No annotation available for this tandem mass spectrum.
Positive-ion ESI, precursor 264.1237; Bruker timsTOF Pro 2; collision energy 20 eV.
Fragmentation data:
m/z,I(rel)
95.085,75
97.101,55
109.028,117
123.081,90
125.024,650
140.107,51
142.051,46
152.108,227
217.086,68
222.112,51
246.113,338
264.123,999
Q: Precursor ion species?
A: [M+H]+
Q: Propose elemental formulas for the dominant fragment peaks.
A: 246.113 C14H16NO3+; 217.086 C13H13O3+; 152.108 C9H14NO+; 125.024 C6H5O3+; 123.081 C8H11O+; 109.028 C6H5O2+; 97.101 C7H13+; 95.085 C7H11+
Q: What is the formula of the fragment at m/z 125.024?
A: C6H5O3+
Q: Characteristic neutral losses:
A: H2O (water) to 246.113
Q: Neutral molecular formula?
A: C14H17NO4
Q: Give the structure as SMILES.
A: O=C(CC1CC=CCC1)NCc1ccc(C(=O)O)o1
Q: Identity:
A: 5-{[2-(cyclohex-3-en-1-yl)acetamido]methyl}furan-2-carboxylic acid
